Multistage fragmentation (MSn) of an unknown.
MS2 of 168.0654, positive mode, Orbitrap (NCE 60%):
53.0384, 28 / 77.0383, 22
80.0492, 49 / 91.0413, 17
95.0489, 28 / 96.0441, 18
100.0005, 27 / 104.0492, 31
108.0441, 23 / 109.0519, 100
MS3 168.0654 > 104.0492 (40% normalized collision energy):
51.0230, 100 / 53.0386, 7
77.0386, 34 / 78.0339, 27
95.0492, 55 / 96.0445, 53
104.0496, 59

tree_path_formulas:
C8H10NO3+ -(CH4O3)-> C7H6N+
Question: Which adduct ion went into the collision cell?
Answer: [M+H]+
Question: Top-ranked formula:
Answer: C8H9NO3
Question: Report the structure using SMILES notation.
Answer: O=C(O)CCc1ccc(=O)[nH]c1
